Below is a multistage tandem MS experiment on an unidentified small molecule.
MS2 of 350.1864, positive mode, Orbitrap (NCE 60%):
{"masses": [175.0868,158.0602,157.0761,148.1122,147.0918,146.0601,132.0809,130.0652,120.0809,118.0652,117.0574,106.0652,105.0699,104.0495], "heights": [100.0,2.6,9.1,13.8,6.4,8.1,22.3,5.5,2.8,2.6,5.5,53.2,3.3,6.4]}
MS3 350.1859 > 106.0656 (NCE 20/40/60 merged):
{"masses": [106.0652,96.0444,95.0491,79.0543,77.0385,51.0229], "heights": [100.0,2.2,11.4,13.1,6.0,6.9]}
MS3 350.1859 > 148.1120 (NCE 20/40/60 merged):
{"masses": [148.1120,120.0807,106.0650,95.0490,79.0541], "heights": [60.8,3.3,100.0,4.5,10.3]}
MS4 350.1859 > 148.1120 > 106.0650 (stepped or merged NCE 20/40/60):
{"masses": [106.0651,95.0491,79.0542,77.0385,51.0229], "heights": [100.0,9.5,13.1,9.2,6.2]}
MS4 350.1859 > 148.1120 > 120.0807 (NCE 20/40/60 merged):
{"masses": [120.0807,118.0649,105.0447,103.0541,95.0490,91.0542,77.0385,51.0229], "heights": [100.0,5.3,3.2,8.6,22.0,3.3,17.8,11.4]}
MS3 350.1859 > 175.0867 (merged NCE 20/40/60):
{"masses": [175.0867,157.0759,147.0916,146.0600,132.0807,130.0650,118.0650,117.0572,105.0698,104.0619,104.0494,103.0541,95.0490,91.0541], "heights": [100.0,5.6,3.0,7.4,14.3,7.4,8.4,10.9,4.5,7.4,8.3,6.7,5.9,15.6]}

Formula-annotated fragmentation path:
C21H24N3O2+ -(C14H16N2O2)-> C7H8N+
C21H24N3O2+ -(C11H10N2O2)-> C10H14N+ -(C3H6)-> C7H8N+
C21H24N3O2+ -(C11H10N2O2)-> C10H14N+ -(C2H4)-> C8H10N+
C21H24N3O2+ -(C11H13NO)-> C10H11N2O+
Question: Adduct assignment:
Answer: [M+H]+
Question: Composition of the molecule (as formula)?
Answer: C21H23N3O2
Question: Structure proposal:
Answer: CC1CCc2ccccc2N1C(=O)CNc1ccc2c(c1)C(=O)NCC2
